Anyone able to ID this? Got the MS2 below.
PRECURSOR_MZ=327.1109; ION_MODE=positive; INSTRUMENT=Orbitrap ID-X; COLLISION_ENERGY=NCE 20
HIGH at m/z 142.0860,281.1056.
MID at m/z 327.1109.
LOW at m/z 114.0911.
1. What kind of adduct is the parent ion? [M+H]+
2. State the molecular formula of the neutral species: C15H19ClN2O4
3. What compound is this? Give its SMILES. COc1ccc(NC(=O)CN2CCCC2(C)C(=O)O)cc1Cl
